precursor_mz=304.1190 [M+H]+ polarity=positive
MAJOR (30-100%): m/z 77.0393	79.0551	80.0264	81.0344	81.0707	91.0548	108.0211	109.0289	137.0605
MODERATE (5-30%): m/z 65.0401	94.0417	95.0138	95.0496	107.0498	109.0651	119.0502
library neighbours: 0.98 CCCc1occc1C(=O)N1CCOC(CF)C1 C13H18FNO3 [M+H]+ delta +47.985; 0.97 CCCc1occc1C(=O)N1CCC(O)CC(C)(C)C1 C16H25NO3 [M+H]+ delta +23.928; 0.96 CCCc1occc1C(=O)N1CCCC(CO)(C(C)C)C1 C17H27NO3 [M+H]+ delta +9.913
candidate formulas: C10H23Cl2N3O3 (+0.3 ppm), C16H17NO5 (+3.5 ppm), C10H18N5O4P (+6.9 ppm); 34 CHNOPSFCl formulas within 10 ppm
formula: C16H17NO5
fragments: 109.0289 C6H5O2+, 108.0211 C6H4O2+, 91.0548 C7H7+, 81.0707 C6H9+, 81.0344 C5H5O+, 80.0264 C5H4O+, 79.0551 C6H7+, 77.0393 C6H5+
smiles: CCCc1occc1C(=O)Nc1ccc(C(=O)O)cc1OC
instrument: Bruker timsTOF Pro 2
collision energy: 60 eV
ccs: 172.8
